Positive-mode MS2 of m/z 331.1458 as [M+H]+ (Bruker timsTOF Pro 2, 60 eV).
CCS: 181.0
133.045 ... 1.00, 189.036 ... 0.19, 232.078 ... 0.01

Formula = C18H19FN2O3
Fragments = 189.036 C11H6FO2+; 133.045 C9H6F+
Groups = amide; lactam; benzene ring; piperazine; furan; aryl fluoride
Smiles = CCCC1C(=O)NCCN1C(=O)c1ccc(-c2ccc(F)cc2)o1
